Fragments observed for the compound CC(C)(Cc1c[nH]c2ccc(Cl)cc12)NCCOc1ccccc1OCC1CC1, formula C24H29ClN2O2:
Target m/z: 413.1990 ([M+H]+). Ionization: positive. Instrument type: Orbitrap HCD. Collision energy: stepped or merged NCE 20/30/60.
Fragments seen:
44.0494 / 6; 55.0542 / 11; 151.0185 / 5; 156.0808 / 4; 164.0264 / 28; 170.0964 / 3; 171.1046 / 24; 178.0421 / 4; 191.0500 / 10; 206.0736 / 100; 208.1338 / 16; 248.1652 / 6
